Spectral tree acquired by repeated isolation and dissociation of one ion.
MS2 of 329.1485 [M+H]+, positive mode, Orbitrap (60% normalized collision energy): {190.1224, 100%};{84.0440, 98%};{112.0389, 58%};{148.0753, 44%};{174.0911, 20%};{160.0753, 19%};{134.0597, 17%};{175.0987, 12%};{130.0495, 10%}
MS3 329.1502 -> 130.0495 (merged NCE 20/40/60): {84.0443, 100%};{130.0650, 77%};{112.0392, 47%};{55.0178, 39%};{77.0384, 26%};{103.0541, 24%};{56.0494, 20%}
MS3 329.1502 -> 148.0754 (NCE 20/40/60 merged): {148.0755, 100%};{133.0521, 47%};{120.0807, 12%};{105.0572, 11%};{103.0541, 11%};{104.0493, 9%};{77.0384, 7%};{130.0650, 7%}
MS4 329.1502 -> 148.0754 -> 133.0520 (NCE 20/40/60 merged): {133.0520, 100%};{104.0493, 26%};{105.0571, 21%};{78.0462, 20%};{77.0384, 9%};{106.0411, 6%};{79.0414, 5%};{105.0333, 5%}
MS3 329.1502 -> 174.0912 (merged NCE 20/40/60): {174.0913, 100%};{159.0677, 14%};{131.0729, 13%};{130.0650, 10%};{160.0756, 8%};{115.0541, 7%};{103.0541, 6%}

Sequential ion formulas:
C18H21N2O4+ -(C13H13NO)-> C5H8NO3+
C18H21N2O4+ -(C9H11NO3)-> C9H10NO+ -(CH3)-> C8H7NO+
C18H21N2O4+ -(C7H9NO3)-> C11H12NO+
Formula: C18H20N2O4
Smiles: CC1=CC(C)(C)Nc2ccc(OC(=O)CN3C(=O)CCC3=O)cc21
